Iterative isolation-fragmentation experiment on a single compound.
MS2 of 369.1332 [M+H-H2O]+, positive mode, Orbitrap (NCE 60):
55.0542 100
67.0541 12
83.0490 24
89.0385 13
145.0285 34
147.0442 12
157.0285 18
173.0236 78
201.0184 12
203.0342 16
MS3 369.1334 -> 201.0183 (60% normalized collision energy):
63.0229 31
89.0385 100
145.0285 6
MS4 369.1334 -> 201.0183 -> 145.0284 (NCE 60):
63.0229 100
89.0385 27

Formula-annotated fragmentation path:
C21H21O6+ -(C10H16O2)-> C11H5O4+ -(C2O2)-> C9H5O2+
1. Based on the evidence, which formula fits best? C21H22O7
2. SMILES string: CC=C(C)C(=O)OC(C)(C)C(O)COc1c2occc2cc2ccc(=O)oc12
